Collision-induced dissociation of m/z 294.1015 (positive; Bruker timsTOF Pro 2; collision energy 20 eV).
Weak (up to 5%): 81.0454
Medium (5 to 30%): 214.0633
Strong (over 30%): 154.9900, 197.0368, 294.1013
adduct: [M+H]+
formula: C14H16ClN3O2
smiles: CC(C)Oc1ccc(C(=O)NCc2ncc[nH]2)c(Cl)c1
